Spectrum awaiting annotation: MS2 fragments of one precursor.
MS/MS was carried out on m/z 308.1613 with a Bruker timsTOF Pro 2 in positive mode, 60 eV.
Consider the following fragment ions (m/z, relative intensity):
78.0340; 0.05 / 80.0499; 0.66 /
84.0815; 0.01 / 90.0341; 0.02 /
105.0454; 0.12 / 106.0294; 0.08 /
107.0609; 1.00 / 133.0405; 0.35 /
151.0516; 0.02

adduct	[M+H]+
formula	C15H21N3O4
smiles	c1ccc(CC(=O)OC)nc1NC(=O)NC1(COC)CCC1
